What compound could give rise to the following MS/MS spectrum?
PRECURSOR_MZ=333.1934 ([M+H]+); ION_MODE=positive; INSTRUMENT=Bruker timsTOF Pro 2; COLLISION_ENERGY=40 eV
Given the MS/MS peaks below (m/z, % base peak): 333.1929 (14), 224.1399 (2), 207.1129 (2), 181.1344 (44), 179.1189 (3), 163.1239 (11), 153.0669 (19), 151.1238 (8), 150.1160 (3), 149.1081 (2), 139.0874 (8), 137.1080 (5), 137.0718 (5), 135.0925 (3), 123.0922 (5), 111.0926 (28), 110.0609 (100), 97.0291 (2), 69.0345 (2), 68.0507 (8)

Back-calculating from [M+H]+, 333.1934 - 1.0073 yields a neutral mass of 332.1861 Da.
Tolerance 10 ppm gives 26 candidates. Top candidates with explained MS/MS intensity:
C17H24N4O3 +3.9 ppm, 95%
C11H25N8O2P +7.0 ppm, 96%
C10H21FN10O2 +8.5 ppm, 96%
Fragment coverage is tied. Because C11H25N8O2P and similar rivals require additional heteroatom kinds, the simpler C17H24N4O3 is chosen (+3.9 ppm; RDBE 8).
Fragment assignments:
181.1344 C10H17N2O+, loss of C7H8N2O2
163.1239 C10H15N2+, loss of C7H10N2O3
153.0669 C7H9N2O2+, loss of C10H16N2O
111.0926 C6H11N2+, loss of C11H14N2O3
110.0609 C6H8NO+, loss of C11H17N3O2
Bond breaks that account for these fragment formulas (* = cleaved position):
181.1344 *C1CCOC1c1c(C)nn(C)c1C
153.0669 *C(=O)NCc1c(C)noc1C
111.0926 *c1c(C)nn(C)c1C
110.0609 *Cc1c(C)noc1C
Verdict: Cc1noc(C)c1CNC(=O)C1CCOC1c1c(C)nn(C)c1C (formula C17H24N4O3).
